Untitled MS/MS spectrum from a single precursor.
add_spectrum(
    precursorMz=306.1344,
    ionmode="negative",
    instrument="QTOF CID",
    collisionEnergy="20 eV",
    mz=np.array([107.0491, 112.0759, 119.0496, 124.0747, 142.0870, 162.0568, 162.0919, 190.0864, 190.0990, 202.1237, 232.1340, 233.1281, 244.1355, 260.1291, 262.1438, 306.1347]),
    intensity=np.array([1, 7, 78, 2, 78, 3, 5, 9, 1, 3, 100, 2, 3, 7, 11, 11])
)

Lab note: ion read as [M-H]-, so M = 306.1344 + 1.0073 = 307.1417 Da.
25 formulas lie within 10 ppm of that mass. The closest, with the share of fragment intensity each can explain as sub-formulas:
C16H21NO5 -1.0 ppm, 99%
C10H22N5O4P +2.4 ppm, 99%
C14H18FN5O2 -9.0 ppm, 100%
Tie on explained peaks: C16H21NO5 vs C14H18FN5O2. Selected C16H21NO5 at -1.0 ppm, RDBE 7.
Fragment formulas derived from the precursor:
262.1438 C15H20NO3-, loss of carbon dioxide (CO2)
232.1340 C14H18NO2-, loss of C2H2O3
190.0864 C11H12NO2-, loss of C5H8O3
142.0870 C7H12NO2-, loss of C9H8O3
119.0496 C8H7O-, loss of C8H13NO4
Product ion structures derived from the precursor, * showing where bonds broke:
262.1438 *c1cc(CNC(=O)CCC2CCCO2)ccc1OC
232.1340 *c1ccc(CNC(=O)CCC2CCCO2)cc1*
190.0864 *CCC(=O)NCc1ccc(OC)c(*)c1
142.0870 *NC(=O)CCC1CCCO1
Record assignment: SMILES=COc1ccc(CNC(=O)CCC2CCCO2)cc1C(=O)O; formula=C16H21NO5
Stereo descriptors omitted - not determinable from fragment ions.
